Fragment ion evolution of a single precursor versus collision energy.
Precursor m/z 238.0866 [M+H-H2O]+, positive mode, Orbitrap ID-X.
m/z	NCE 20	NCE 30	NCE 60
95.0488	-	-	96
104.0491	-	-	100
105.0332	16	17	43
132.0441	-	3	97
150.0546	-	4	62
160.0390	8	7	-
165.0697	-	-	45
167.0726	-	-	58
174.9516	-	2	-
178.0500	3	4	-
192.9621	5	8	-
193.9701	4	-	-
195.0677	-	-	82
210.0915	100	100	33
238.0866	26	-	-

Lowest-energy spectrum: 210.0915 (C14H12NO+) on top. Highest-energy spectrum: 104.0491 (C7H6N+) on top.
1. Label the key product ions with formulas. 210.0915 C14H12NO+, 195.0677 C13H9NO+, 167.0726 C12H9N+, 165.0697 C13H9+, 150.0546 C8H8NO2+, 132.0441 C8H6NO+, 105.0332 C7H5O+, 104.0491 C7H6N+
2. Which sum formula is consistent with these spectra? C15H13NO3
3. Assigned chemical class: Benzenoids > Benzene and substituted derivatives > Benzophenones
4. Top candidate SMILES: Nc1c(CC(=O)O)cccc1C(=O)c1ccccc1
5. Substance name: Amfenac
